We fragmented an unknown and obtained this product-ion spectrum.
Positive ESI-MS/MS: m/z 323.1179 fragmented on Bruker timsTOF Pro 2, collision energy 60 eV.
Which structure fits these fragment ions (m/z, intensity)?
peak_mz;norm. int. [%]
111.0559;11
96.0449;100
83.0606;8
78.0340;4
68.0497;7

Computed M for [M+H]+: 323.1179 - 1.0073 = 322.1106
Candidates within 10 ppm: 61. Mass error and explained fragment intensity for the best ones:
C22H14N2O 0.0 ppm, 100%
C14H15F5N2O +0.5 ppm, 100%
C14H18N4O3S +2.1 ppm, 100%
C15H11FN8 +4.8 ppm, 100%
C10H18N4O8 -5.7 ppm, 100%
The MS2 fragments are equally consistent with C14H18N4O3S and with C22H14N2O; C14H18N4O3S is the formula (+2.1 ppm, RDBE 8).
Working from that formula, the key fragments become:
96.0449 C5H6NO+, loss of C9H13N3O2S
83.0606 C4H7N2+, loss of C10H12N2O3S
78.0340 C5H4N+, loss of C9H15N3O3S
68.0497 C4H6N+, loss of C10H13N3O3S
Fragmentation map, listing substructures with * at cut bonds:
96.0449 *Oc1ccncc1
78.0340 *c1ccncc1
68.0497 *C1CCN(*)C1
Everything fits 4-{[(3R)-1-[(1,4-dimethyl-1H-pyrazol-5-yl)sulfonyl]pyrrolidin-3-yl]oxy}pyridine, C14H18N4O3S, SMILES Cc1cnn(C)c1S(=O)(=O)N1CCC(Oc2ccncc2)C1.
